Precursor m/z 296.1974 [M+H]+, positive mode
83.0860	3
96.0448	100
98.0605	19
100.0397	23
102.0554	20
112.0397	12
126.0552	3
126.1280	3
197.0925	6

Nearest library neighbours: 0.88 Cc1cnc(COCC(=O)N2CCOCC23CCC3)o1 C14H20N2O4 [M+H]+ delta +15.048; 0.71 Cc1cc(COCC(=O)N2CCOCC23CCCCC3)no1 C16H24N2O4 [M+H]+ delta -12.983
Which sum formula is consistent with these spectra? C15H25N3O3
Assign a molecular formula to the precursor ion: C15H26N3O3+
Candidate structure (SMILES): Cc1cnc(COCC(=O)NCCN2CCCC2(C)C)o1
Instrument: Bruker timsTOF Pro 2
Collision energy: 40 eV
Collision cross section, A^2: 171.9
